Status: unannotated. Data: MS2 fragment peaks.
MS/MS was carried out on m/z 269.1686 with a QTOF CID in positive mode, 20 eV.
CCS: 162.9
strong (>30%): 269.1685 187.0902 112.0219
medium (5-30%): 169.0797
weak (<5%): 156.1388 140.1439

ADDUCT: [M+H]+
PRECURSOR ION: C14H25N2OS+
FRAGMENTS: 187.0902 C8H15N2OS+; 169.0797 C8H13N2S+; 140.1439 C9H18N+; 112.0219 C5H6NS+
FORMULA: C14H24N2OS
GROUPS: alcohol, tertiary amine, thiazole
NAME: 1-{cyclohexyl[(2-methyl-1,3-thiazol-4-yl)methyl]amino}propan-2-ol
SMILES: Cc1nc(CN(CC(C)O)C2CCCCC2)cs1
